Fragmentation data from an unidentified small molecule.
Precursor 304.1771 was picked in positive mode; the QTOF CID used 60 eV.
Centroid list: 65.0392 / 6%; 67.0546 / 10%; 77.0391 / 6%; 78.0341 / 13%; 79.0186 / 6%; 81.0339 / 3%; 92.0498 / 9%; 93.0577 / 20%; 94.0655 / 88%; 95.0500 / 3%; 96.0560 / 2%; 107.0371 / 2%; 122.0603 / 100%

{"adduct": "[M+H]+", "neutral_mass": "303.1695", "precursor_ion": "C15H22N5O2+", "fragments": "122.0603 C7H8NO+, 94.0655 C6H8N+, 93.0577 C6H7N+, 92.0498 C6H6N+, 81.0339 C5H5O+, 79.0186 C5H3O+, 78.0341 C5H4N+, 77.0391 C6H5+", "formula": "C15H21N5O2", "rdbe": "8", "groups": "methoxy, tertiary amine, pyridine, morpholine", "smiles": "CCn1cnnc1C1CN(Cc2ccc(OC)nc2)CCO1"}
